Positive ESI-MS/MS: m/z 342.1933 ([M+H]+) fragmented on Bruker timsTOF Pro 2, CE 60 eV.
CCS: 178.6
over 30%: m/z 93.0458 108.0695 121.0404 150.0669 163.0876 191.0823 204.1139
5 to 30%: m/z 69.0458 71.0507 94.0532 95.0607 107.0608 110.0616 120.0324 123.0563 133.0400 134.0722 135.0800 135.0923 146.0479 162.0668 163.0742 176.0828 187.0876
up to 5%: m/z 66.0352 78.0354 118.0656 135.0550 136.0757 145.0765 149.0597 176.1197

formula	C18H23N5O2
fragments	191.0823 C10H11N2O2+; 150.0669 C7H8N3O+; 121.0404 C6H5N2O+
smiles	CC(C)C(=O)Nc1cc(C(=O)N2CCC(n3ccnc3)CC2)ccn1
